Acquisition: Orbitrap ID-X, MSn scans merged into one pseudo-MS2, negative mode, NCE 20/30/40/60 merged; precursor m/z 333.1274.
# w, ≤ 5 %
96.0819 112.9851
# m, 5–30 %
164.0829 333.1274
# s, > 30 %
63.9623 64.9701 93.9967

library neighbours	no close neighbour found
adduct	[M-H]-
formula	C17H22N2O3S
smiles	CNS(=O)(=O)C1CCN(C(=O)c2ccc3c(c2)CCC=C3)CC1
